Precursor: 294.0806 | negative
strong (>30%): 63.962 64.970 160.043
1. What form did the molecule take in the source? [M-H]-
2. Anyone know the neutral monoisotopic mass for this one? 295.0878
3. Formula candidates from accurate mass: C14H17NO4S (+0.2 ppm), C17H14ClN3 (+0.9 ppm), C9H15ClF5N3 (+1.4 ppm), C7H12ClF2N9 (+2.2 ppm), C9H12F3N5O3 (-4.6 ppm); 20 CHNOPSFCl formulas within 5 ppm
4. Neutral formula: C14H17NO4S
5. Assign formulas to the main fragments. 160.043 C6H10NO2S-; 64.970 HO2S-; 63.962 O2S-
6. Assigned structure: C1CC2CC1CN2S(=O)(=O)c1ccc(C)c(C(=O)O)c1
7. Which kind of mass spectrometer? Orbitrap ID-X
8. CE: NCE 60%
